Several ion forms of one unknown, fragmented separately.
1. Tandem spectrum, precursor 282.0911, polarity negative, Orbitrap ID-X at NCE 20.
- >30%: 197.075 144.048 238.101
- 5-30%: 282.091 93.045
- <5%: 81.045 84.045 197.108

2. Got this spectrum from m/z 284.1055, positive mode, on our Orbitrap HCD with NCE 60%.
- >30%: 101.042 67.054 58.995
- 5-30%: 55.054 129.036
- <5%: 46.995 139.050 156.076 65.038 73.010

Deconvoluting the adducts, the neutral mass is 283.0984 from 282.0911 as [M-H]-; 283.0982 from 284.1055 as [M+H]+.
Question: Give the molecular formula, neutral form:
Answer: C12H17N3O3S
Question: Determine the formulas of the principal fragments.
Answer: from the [M-H]- precursor, 238.101 C11H16N3OS-, 144.048 C6H10NOS-, 93.045 C5H5N2-
Question: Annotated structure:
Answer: O=C(O)c1cc(CCNC(=O)C2CCSCC2)[nH]n1
